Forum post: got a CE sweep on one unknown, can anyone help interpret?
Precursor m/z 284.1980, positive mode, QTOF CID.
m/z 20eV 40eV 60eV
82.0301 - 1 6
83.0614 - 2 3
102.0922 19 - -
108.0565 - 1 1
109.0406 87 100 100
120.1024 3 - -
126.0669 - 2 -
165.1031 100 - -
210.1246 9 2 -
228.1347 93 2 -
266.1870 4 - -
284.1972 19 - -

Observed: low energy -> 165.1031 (C9H13N2O+) base peak; high energy -> 109.0406 (C5H5N2O+) base peak.
adduct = [M+H]+
fragments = 228.1347 C10H18N3O3+; 165.1031 C9H13N2O+; 109.0406 C5H5N2O+; 102.0922 C5H12NO+
formula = C14H25N3O3
smiles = CCC(CO)(CO)NC(=O)c1cnn(C(C)(C)C)c1C
